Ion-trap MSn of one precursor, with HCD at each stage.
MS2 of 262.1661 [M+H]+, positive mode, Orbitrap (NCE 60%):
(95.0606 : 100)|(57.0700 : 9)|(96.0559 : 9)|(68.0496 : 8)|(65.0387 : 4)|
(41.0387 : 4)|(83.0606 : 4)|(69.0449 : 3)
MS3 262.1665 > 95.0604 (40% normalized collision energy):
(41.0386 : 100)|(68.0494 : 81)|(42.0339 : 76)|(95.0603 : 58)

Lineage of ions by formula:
C13H20N5O+ -(C8H13N3O)-> C5H7N2+
formula: C13H19N5O
name: N-(1-tert-butyl-1H-pyrazol-4-yl)-2-(4-methyl-1H-pyrazol-1-yl)acetamide
smiles: Cc1cnn(CC(=O)Nc2cnn(C(C)(C)C)c2)c1
